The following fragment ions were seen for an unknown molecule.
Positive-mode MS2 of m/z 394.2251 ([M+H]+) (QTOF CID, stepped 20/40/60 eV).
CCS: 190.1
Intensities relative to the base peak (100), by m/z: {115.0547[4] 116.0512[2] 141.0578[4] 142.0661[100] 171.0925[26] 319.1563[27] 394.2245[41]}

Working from [M+H]+: M = 394.2251 - 1.0073 = 393.2178 Da.
formula_candidates=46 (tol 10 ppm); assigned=C22H27N5O2; error=+3.4 ppm; rdbe=12
My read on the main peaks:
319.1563 C19H19N4O+, loss of C3H9NO
171.0925 C11H11N2+, loss of C11H17N3O2
142.0661 C10H8N+, loss of C12H20N4O2
141.0578 C10H7N+, loss of C12H21N4O2
Fragment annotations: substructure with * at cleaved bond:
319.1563 *C(=O)CC(CNCc1cccc2cccnc12)C(*)c1cnn(C)c1
171.0925 *CNCc1cccc2cccnc12
142.0661 *Cc1cccc2cccnc12
141.0578 *Cc1cccc2cccnc12
Compound: COCCN1C(=O)CC(CNCc2cccc3cccnc23)C1c1cnn(C)c1; Formula: C22H27N5O2
